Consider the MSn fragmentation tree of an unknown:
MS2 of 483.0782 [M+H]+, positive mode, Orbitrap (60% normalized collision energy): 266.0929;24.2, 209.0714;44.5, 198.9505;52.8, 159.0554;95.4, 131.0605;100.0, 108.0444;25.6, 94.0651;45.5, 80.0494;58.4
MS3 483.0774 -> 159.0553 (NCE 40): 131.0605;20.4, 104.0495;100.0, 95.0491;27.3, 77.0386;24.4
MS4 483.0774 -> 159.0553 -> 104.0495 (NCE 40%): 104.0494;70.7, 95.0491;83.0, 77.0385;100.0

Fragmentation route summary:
C21H20BrN6O3+ -(C12H13BrN4O2)-> C9H7N2O+ -(C2HNO)-> C7H6N+
Q: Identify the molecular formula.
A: C21H19BrN6O3
Q: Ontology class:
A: Organic acids and derivatives > Carboxylic acids and derivatives > Amino acids, peptides, and analogues
Q: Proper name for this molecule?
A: Complement factor D-IN-1
Q: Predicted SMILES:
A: NC(=O)c1nn(CC(=O)N2C(C(=O)Nc3cccc(Br)n3)CC3CC32)c2ccccc12
